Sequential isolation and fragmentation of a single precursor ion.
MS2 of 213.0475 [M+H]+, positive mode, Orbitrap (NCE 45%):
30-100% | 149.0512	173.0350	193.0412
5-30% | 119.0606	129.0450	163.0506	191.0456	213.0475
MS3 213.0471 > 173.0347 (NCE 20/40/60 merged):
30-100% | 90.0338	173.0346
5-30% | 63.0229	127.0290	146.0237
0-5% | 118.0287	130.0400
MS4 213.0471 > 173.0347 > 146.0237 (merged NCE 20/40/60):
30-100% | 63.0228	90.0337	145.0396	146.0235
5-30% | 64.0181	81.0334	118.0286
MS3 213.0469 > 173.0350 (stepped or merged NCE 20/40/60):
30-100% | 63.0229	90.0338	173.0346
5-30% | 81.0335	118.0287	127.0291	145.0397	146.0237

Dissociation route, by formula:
C9H7F2N2O2+ -(F2H2)-> C9H5N2O2+ -(CHN)-> C8H4NO2+
{"formula": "C9H6F2N2O2", "smiles": "O=C(O)c1ccc2nc(C(F)F)[nH]c2c1"}
